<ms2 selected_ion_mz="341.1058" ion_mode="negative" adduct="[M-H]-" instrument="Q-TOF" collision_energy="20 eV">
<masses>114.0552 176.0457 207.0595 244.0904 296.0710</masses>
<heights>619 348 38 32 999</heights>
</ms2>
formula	C17H15FN4O3
smiles	N#Cc1cn(C2CC2)c(=O)n(CCC(=O)Nc2cccc(F)c2)c1=O
